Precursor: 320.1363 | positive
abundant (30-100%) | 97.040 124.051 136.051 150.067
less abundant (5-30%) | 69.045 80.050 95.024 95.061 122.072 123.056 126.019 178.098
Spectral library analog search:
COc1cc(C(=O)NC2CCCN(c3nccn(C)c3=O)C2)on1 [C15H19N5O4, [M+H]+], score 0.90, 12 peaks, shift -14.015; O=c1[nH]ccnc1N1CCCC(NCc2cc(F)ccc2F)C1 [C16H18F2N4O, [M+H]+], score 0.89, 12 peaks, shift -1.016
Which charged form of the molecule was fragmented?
[M+H]+
Formula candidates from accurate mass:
C17H16F3N3 (-1.9 ppm), C14H17N5O4 (+3.0 ppm), C16H24Cl2FN (+6.4 ppm); 42 CHNOPSFCl formulas within 10 ppm
Give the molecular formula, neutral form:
C14H17N5O4
Peak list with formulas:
150.067 C7H8N3O+; 136.051 C6H6N3O+; 126.019 C5H4NO3+; 124.051 C5H6N3O+; 97.040 C4H5N2O+
Resolved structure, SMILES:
COc1cc(C(=O)NC2CCCN(c3ncc[nH]c3=O)C2)on1
Instrument:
Bruker timsTOF Pro 2
Which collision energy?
60 eV
CCS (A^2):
173.8
